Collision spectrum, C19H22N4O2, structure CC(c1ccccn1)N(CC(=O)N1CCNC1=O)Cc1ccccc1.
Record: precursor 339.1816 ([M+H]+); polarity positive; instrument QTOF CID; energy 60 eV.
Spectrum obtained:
65.0391, 4% | 78.0342, 16% | 87.0560, 2% | 91.0549, 100% | 106.0661, 44% | 127.0508, 4%
CCS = 179.2
